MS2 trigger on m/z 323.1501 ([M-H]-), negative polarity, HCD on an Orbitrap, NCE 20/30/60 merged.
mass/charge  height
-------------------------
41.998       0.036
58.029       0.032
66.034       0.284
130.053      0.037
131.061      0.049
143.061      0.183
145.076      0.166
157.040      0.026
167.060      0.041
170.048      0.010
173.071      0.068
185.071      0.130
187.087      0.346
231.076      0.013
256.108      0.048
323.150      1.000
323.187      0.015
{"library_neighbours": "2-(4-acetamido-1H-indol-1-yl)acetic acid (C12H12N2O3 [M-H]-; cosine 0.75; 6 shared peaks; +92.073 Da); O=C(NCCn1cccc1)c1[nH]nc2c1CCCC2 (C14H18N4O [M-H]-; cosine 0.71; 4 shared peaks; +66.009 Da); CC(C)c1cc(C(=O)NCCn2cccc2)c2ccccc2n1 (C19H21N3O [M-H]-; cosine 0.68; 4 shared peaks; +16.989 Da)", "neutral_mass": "324.1586", "candidate_formulas": "C13H21ClN8 (-1.2 ppm), C11H25FN6S2 (+2.3 ppm), C18H20N4O2 (-3.9 ppm), C14H16N10 (+4.4 ppm); 19 CHNOPSFCl formulas within 5 ppm", "formula": "C18H20N4O2", "fragments": "187.087 C11H11N2O-; 185.071 C11H9N2O-; 145.076 C9H9N2-; 143.061 C9H7N2-; 66.034 C4H4N-", "smiles": "c1ccc(NC(C)=O)c2ccn(CC(=O)NCCn3cccc3)c12"}
